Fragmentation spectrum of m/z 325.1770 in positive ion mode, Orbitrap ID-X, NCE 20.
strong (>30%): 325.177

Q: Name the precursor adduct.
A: [M+H]+
Q: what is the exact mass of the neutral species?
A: 324.1699
Q: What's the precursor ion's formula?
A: C17H21N6O+
Q: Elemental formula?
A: C17H20N6O
Q: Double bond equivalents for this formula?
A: 11
Q: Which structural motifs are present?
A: pyridine; piperidine; imidazole; pyrimidine
Q: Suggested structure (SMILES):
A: c1(=O)[nH]c2cccnc2n1C1CCN(c2cc(CC)ncn2)CC1
